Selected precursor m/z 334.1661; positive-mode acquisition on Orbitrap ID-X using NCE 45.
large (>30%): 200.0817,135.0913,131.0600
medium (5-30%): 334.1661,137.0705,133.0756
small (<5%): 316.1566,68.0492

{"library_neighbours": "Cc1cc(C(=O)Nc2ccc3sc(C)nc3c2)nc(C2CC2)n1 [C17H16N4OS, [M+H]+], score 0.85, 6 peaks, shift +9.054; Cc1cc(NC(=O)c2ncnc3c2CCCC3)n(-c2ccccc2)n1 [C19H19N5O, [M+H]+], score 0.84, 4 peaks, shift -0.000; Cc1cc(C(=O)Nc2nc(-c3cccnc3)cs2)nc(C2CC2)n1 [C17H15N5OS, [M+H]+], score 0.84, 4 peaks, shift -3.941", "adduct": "[M+H]+", "neutral_mass": "333.1590", "formula": "C19H19N5O", "fragments": "316.1566 C19H18N5+; 200.0817 C11H10N3O+; 135.0913 C8H11N2+; 133.0756 C8H9N2+; 131.0600 C8H7N2+", "smiles": "Cc1cc(C(=O)Nc2cc(C)nn2-c2ccccc2)nc(C2CC2)n1"}
